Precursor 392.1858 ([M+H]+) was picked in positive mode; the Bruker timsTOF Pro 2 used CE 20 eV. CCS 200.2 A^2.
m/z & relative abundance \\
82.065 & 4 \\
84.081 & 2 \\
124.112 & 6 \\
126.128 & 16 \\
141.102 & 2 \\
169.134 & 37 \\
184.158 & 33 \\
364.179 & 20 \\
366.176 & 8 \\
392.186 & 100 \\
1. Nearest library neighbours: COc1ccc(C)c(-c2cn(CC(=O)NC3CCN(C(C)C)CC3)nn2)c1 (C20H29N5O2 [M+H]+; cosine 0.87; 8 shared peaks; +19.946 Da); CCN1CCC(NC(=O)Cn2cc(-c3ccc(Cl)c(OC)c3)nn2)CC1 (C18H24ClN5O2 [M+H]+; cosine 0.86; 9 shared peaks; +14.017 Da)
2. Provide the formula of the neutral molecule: C19H26ClN5O2
3. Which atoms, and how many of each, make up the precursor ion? C19H27ClN5O2+
4. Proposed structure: COc1ccc(Cl)c(-c2cn(CC(=O)NC3CCN(C(C)C)CC3)nn2)c1
